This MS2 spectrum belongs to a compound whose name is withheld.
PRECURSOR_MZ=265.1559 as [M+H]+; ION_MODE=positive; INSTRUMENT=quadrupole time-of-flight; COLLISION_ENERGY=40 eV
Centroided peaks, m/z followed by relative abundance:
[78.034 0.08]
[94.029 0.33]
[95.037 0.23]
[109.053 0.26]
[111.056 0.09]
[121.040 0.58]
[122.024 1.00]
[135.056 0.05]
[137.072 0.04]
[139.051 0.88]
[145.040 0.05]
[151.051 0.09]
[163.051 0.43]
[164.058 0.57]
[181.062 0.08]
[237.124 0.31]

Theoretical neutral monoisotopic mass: 264.1474
Precursor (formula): C14H21N2O3+
Annotate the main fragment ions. 164.058 C8H8N2O2+; 163.051 C8H7N2O2+; 139.051 C6H7N2O2+; 122.024 C6H4NO2+; 121.040 C6H5N2O+
How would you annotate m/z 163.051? C8H7N2O2+
Lost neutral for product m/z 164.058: C6H13O
What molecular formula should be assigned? C14H20N2O3
rdbe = 6
Functional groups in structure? amide, pyridine
Structure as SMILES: CCOc1cc(C(=O)NC2COCC2(C)C)ccn1
